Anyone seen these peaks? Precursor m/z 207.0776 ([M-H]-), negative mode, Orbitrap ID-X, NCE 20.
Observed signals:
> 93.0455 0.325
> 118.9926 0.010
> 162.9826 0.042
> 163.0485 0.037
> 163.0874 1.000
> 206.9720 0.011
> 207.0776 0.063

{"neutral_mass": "208.0848", "precursor_ion": "C10H11N2O3-", "fragments": "163.0874 C9H11N2O-; 93.0455 C5H5N2-", "neutral_losses": "CO2 (carbon dioxide) to 163.0874", "formula": "C10H12N2O3", "rdbe": "6", "groups": "carboxylic acid; amide; pyridine", "name": "2-isobutyramidoisonicotinic acid", "smiles": "CC(C)C(=O)Nc1cc(C(=O)O)ccn1"}
